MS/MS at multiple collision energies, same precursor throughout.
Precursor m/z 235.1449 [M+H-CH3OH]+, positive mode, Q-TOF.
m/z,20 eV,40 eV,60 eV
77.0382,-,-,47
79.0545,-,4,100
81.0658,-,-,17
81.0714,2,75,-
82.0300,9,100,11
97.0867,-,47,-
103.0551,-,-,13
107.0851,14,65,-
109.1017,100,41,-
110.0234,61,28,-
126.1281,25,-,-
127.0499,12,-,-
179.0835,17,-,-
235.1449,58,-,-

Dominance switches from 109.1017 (C8H13+) to 79.0545 (C6H7+) across the collision energy range.
Question: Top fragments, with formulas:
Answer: 179.0835 C9H11N2O2+, 127.0499 C5H7N2O2+, 126.1281 C8H16N+, 110.0234 C5H4NO2+, 109.1017 C8H13+, 107.0851 C8H11+, 82.0300 C4H4NO+, 81.0714 C6H9+
Question: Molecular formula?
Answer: C14H22N2O3
Question: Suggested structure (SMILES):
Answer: CCCC1(COC)CCCN1C(=O)c1cc(C)no1
